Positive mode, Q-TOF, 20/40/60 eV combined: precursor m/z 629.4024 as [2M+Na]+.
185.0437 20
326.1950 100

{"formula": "C16H25N5O", "smiles": "CN(C(=O)Nc1ccn(CCC#N)n1)C1CCCCCCC1", "name": "3-[1-(2-cyanoethyl)-1H-pyrazol-3-yl]-1-cyclooctyl-1-methylurea"}
